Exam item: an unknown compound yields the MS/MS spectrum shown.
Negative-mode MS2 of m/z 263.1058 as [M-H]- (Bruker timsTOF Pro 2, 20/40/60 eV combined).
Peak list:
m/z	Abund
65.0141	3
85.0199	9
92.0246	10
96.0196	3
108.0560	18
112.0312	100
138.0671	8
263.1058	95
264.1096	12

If [M-H]- is correct, the neutral compound is 263.1058 + 1.0073 = 264.1131 Da.
Of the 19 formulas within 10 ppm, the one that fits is C11H13FN6O (-1.6 ppm, RDBE 8).
Proposed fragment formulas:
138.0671 C6H8N3O-, loss of C5H4FN3
112.0312 C4H3FN3-, loss of C7H9N3O
108.0560 C5H6N3-, loss of C6H6FN3O
92.0246 C4H2N3-, loss of C7H10FN3O
65.0141 C3HN2-, loss of C8H11FN4O
Rough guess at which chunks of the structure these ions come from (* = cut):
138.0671 *C1CCOC1c1ncn[nH]1
112.0312 *Nc1ncc(F)cn1
108.0560 *CNc1ncc(*)cn1
92.0246 *Nc1ncc(*)cn1
Taken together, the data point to Fc1cnc(NCC2CCOC2c2ncn[nH]2)nc1 (C11H13FN6O).
